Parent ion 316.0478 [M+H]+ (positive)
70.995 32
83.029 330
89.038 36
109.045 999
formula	C13H14FNO3S2
precursor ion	C13H15FNO3S2+
name	4-{[(5-fluoro-2-methoxyphenyl)methanesulfonyl]methyl}-2-methyl-1,3-thiazole
smiles	COc1ccc(F)cc1CS(=O)(=O)Cc1csc(C)n1
instrument	Bruker timsTOF Pro 2
collision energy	60 eV
ccs	163.2
